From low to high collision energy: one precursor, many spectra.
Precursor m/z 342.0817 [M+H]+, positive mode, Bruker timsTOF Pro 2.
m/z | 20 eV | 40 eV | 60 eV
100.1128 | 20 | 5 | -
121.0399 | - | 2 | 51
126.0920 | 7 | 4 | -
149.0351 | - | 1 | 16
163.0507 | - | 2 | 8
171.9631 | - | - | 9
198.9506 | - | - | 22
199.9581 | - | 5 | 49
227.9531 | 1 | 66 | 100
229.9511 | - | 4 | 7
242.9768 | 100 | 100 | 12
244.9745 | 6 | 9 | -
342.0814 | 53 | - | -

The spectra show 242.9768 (C8H8BrN2O2+) as the strongest signal at low energy, with 227.9531 (C7H5BrN2O2+) taking its place at high energy.
formula	C14H20BrN3O2
smiles	CCC1CCCN1C(=O)Nc1cnc(OC)c(Br)c1C
